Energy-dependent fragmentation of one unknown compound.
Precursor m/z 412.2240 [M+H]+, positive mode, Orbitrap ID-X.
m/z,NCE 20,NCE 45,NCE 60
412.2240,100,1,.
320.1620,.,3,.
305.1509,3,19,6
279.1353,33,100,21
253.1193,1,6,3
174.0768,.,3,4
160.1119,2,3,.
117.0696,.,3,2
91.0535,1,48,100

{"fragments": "305.1509 C17H17N6+; 279.1353 C15H15N6+", "formula": "C24H25N7", "smiles": "c1ccc(CNc2nc(N3CCN(Cc4ccccc4)CC3)nc3nccnc23)cc1"}
